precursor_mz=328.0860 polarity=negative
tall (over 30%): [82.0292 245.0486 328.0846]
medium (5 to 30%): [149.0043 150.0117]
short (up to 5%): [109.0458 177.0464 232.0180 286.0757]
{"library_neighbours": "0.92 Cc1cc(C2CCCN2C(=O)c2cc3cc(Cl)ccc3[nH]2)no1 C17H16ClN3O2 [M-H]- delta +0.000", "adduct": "[M-H]-", "neutral_mass": "329.0931", "formula": "C17H16ClN3O2", "fragments": "286.0757 C15H13ClN3O-; 245.0486 C13H10ClN2O-; 150.0117 C8H5ClN-; 149.0043 C8H4ClN-; 82.0292 C4H4NO-", "smiles": "Cc1cc(C2CCCN2C(=O)c2[nH]c3ccccc3c2Cl)no1", "instrument": "Bruker timsTOF Pro 2", "collision_energy": "20/40/60 eV combined", "ccs": "176.1"}
